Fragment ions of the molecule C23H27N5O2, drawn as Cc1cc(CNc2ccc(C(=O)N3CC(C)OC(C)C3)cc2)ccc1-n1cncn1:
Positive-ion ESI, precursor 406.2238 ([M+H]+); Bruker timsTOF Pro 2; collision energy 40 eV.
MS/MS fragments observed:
mzs: [118.066, 145.077, 172.088, 222.092, 291.125]
intensities: [0.05, 0.06, 0.67, 0.02, 1.00]
CCS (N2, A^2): 197.4
